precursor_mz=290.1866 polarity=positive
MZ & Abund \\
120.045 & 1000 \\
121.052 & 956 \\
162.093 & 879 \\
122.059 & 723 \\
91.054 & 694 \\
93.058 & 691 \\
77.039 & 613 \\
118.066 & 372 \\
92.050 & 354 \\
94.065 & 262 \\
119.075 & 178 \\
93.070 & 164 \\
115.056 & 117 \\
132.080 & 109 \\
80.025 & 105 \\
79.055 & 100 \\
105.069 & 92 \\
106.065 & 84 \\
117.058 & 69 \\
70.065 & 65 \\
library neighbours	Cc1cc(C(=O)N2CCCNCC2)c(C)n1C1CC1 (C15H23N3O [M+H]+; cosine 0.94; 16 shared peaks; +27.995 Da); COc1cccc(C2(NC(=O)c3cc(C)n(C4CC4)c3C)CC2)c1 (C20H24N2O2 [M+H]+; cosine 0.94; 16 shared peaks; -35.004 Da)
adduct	[M+H]+
formula	C16H23N3O2
rdbe	7
smiles	Cc1cc(C(=O)N2CCC(CC(N)=O)C2)c(C)n1C1CC1
instrument	Bruker timsTOF Pro 2
collision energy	60 eV
ccs	168.8
